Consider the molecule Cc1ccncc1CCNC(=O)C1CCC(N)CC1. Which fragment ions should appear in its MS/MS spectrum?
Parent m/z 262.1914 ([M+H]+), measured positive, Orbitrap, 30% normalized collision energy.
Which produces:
81.0696 / 42 <C6H9+>, 83.0852 / 67 <C6H11+>, 120.0805 / 589 <C8H10N+>, 126.0910 / 383 <C7H12NO+>, 135.0550 / 47, 137.1071 / 1000 <C8H13N2+>, 245.1648 / 837 <C15H21N2O+>, 262.1915 / 327 <C15H24N3O+>
